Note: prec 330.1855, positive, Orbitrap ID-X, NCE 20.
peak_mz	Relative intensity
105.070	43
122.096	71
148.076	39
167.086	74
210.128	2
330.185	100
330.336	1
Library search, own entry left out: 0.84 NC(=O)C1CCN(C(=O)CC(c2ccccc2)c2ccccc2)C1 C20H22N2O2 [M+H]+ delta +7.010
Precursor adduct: [M+H]+
Formulas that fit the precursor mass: C12H28FN3O4S (-0.7 ppm), C23H23NO (+0.8 ppm), C13H21F2N7O (+2.0 ppm), C12H26ClF2N5O (-3.6 ppm); 16 CHNOPSFCl formulas within 5 ppm
Composition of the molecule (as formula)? C23H23NO
Major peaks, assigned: 167.086 C13H11+, 148.076 C9H10NO+, 122.096 C8H12N+, 105.070 C8H9+
Molecular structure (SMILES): O=C(CC(c1ccccc1)c1ccccc1)NCCc1ccccc1
